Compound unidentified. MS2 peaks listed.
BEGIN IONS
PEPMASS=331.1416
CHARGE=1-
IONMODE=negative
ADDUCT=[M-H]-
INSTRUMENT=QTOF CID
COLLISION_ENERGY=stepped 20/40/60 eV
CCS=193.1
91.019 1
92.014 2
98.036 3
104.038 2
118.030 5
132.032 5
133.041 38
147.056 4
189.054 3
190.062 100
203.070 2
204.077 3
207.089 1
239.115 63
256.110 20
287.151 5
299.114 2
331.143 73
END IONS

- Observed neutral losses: CO2 (carbon dioxide) to 287.151
- State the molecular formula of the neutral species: C16H20N4O4
- What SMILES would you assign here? COC(=O)N1CCC(NCc2nc(-c3cccc(O)c3)no2)CC1
- Molecule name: methyl 4-({[3-(3-hydroxyphenyl)-1,2,4-oxadiazol-5-yl]methyl}amino)piperidine-1-carboxylate
